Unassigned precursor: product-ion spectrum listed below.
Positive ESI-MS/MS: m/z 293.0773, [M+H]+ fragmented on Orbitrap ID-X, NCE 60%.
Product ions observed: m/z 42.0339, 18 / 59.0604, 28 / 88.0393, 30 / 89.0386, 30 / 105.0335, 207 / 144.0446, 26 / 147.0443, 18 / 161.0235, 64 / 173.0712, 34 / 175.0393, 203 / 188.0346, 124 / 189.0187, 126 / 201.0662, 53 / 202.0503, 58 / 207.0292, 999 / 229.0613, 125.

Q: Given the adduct [M+H]+, what is the neutral mass? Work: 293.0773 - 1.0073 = 292.0700 Da.
For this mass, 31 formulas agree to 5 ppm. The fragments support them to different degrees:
C9H8F4N6O +1.5 ppm, 63%
C13H12N2O6 +1.7 ppm, 100%
C11H14F2N2O3S +2.4 ppm, 74%
C8H13ClN6O4 +4.6 ppm, 78%
The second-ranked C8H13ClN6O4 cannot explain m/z 229.0613, whereas C13H12N2O6 assigns it as C12H9N2O3+.
Consensus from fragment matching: C13H12N2O6 (+1.7 ppm error, RDBE 9).
Diagnostic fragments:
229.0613 C12H9N2O3+, loss of CH4O3
202.0503 C11H8NO3+, loss of C2H5NO3
201.0662 C11H9N2O2+, loss of C2H4O4
189.0187 C10H5O4+, loss of C3H8N2O2
188.0346 C10H6NO3+, loss of C3H7NO3
175.0393 C10H7O3+, loss of C3H6N2O3
161.0235 C9H5O3+, loss of C4H8N2O3
Assign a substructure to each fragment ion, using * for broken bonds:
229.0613 *c1ccc2cc(C(=O)NCC(*)N)c(=O)oc2c1
202.0503 *CNC(=O)c1cc2ccc(*)cc2oc1=O
189.0187 *C(=O)c1cc2ccc(O)cc2oc1=O
188.0346 *NC(=O)c1cc2ccc(*)cc2oc1=O
Hit: HADA, C13H12N2O6, NC(CNC(=O)c1cc2ccc(O)cc2oc1=O)C(=O)O
